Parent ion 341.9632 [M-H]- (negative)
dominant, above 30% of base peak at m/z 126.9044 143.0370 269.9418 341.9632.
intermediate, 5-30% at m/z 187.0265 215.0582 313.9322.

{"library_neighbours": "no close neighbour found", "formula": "C12H10INO3", "fragments": "269.9418 C9H5INO-; 143.0370 C9H5NO-; 126.9044 I-", "rdbe": "8", "smiles": "CCOC(=O)c1c[nH]c2c(I)cccc2c1=O", "instrument": "Orbitrap ID-X", "collision_energy": "merged NCE 20/45/60"}
